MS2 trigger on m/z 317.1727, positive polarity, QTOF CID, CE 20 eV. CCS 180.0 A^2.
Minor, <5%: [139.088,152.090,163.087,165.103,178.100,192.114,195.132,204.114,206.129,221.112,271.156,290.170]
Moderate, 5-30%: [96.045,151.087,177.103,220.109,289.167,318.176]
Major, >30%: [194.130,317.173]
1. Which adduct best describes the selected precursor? [M+H]+
2. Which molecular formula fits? C15H20N6O2
3. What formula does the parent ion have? C15H21N6O2+
4. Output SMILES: CCn1nncc1C(=O)N1CCN(c2cc(OC)ccn2)CC1
